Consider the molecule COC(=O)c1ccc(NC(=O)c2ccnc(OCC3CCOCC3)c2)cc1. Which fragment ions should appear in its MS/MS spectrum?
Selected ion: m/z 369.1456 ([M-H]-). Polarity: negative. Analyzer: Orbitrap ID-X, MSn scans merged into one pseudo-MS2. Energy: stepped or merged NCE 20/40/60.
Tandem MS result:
30-100%	93.0215 94.0297 369.1454
5-30%	41.9982 81.0220 96.0087 271.0723
0-5%	41.0031 66.0348 68.0140 92.0504 107.0371 109.0166 176.0348 269.0561
